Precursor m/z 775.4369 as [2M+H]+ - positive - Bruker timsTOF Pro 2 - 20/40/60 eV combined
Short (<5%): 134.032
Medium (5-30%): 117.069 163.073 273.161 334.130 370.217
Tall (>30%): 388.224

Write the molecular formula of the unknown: C21H29N3O4. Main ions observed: 388.224 C21H30N3O4+; 273.161 C16H21N2O2+; 117.069 C9H9+. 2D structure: C1CC(C(=O)NCC(C(=O)O)c2ccc(C)cc2)CCN1C(=O)N1CCCC1.
